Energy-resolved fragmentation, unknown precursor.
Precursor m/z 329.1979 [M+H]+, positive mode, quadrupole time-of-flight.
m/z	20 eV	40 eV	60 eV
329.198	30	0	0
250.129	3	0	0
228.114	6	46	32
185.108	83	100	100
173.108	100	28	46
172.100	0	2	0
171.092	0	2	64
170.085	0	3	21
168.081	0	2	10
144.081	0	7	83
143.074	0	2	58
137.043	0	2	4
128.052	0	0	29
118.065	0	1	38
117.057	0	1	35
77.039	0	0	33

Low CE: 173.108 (C11H13N2+) most intense. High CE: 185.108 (C12H13N2+) most intense.
{"fragments": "228.114 C13H14N3O+; 185.108 C12H13N2+; 173.108 C11H13N2+; 171.092 C11H11N2+; 170.085 C11H10N2+; 77.039 C6H5+", "formula": "C18H24N4O2", "smiles": "c1cccc(-n2nc(C)c(CNC(=O)NCC3CCOC3)c2C)c1"}
